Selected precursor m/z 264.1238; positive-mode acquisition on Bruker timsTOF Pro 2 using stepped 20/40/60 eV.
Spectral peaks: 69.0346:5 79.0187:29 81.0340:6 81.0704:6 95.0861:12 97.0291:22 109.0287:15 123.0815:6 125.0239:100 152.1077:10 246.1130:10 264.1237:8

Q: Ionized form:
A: [M+H]+
Q: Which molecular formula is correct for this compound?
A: C14H17NO4
Q: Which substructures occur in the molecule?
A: carboxylic acid; amide; furan
Q: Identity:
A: 5-{[2-(cyclohex-1-en-1-yl)acetamido]methyl}furan-2-carboxylic acid
Q: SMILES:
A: O=C(CC1=CCCCC1)NCc1ccc(C(=O)O)o1
